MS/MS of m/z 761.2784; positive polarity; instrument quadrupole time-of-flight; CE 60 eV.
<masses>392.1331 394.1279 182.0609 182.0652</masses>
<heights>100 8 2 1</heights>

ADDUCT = [2M+Na]+
NEUTRAL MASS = 369.1432
FORMULA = C18H27NO3S2
FRAGMENTS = 392.1331 C18H27NNaO3S2+
SMILES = O=S1(=O)CCN(C(=O)C2(c3cccs3)CCCCC2)CCC1(C)C
